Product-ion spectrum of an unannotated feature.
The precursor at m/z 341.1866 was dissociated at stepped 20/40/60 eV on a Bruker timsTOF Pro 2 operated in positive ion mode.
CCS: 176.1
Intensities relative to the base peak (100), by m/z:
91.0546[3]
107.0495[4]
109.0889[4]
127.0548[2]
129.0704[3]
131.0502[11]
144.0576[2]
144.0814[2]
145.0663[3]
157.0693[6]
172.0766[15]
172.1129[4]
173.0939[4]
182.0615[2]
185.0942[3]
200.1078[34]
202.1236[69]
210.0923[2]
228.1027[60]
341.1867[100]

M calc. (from [M+H]+): 341.1866 - 1.0073 = 340.1793 Da
Q: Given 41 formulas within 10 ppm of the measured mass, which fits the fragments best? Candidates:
C11H26FN6O3P +1.5 ppm, 87%
C20H24N2O3 +1.9 ppm, 87%
C13H21FN8O2 +6.4 ppm, 90%
Rather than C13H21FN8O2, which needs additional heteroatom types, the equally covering C20H24N2O3 is selected (+1.9 ppm, RDBE 10).
Fragment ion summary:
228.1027 C14H14NO2+, loss of C6H11NO
202.1236 C13H16NO+, loss of C7H9NO2
200.1078 C13H14NO+, loss of C7H11NO2
172.1129 C12H14N+, loss of C8H11NO3
172.0766 C11H10NO+, loss of C9H15NO2
131.0502 C9H7O+, loss of C11H18N2O2
107.0495 C7H7O+, loss of C13H18N2O2
Portions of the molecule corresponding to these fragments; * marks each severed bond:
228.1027 *C(=O)N1CCCC2(C=Cc3ccccc3O2)C1
202.1236 *N1CCCC2(C=Cc3ccccc3O2)C1
200.1078 *N1CCCC2(C=Cc3ccccc3O2)C1
131.0502 *C1(*)C=Cc2ccccc2O1
Best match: O=C(NC1CC2CCC1O2)N1CCCC2(C=Cc3ccccc3O2)C1 [C20H24N2O3]
Positional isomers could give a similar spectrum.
